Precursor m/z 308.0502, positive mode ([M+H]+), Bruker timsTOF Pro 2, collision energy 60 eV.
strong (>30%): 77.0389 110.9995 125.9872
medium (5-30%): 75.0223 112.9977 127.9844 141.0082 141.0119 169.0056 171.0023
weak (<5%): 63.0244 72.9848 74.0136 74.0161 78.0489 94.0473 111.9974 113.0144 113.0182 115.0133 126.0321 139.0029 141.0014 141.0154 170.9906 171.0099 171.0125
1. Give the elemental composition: C12H12ClF2NO4
2. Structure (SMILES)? COc1cc(C(=O)NC(CC(F)F)C(=O)O)ccc1Cl
